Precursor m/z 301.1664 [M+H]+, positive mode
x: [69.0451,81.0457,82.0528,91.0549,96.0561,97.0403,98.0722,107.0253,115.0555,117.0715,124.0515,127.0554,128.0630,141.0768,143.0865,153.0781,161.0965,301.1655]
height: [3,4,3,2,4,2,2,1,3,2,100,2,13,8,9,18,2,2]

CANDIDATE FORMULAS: C10H26Cl2N6 (-1.6 ppm), C16H20N4O2 (+1.7 ppm), C12H25FO7 (+2.3 ppm), C9H17FN10O (+6.8 ppm), C14H19F3N4 (+9.8 ppm); 26 CHNOPSFCl formulas within 10 ppm
FORMULA: C16H20N4O2
FRAGMENTS: 153.0781 C6H9N4O+, 143.0865 C11H11+, 141.0768 C5H9N4O+, 128.0630 C10H8+, 124.0515 C5H6N3O+, 96.0561 C4H6N3+, 81.0457 C4H5N2+
DIAGNOSTIC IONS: 91.0549 = benzyl/tropylium
SMILES: Cn1cc(NC(=O)NCC2CCOC2c2ccccc2)cn1
INSTRUMENT: Bruker timsTOF Pro 2
COLLISION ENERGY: stepped 20/40/60 eV
CCS: 175.6
